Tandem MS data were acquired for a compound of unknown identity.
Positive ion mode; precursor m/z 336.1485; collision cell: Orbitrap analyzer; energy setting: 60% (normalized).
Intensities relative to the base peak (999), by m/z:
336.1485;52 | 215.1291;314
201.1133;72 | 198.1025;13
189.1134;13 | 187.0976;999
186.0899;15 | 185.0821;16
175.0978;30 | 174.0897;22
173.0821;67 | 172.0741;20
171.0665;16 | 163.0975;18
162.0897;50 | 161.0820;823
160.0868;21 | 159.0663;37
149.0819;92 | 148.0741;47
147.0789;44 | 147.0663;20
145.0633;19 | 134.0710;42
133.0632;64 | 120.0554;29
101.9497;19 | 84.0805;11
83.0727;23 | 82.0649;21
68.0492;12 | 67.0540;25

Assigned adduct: [M+H]+. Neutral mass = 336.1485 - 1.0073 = 335.1412 Da.
formula_candidates=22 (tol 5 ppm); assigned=C15H21N5O2S; error=-1.1 ppm; rdbe=8
MS2 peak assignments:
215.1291 C12H15N4+, loss of C3H7NO2S
201.1133 C11H13N4+, loss of C4H9NO2S
187.0976 C10H11N4+, loss of C5H11NO2S
173.0821 C9H9N4+, loss of C6H13NO2S
162.0897 C8H10N4+, loss of C7H12NO2S
161.0820 C8H9N4+, loss of C7H13NO2S
149.0819 C7H9N4+, loss of C8H13NO2S
148.0741 C7H8N4+, loss of C8H14NO2S
133.0632 C7H7N3+, loss of C8H15N2O2S
Verdict: N-(1-{3-methyl-3H-imidazo[4,5-b]pyridin-2-yl}piperidin-3-yl)cyclopropanesulfonamide, formula C15H21N5O2S, SMILES c1(N2CCCC(NS(=O)(=O)C3CC3)C2)nc2cccnc2n1C.
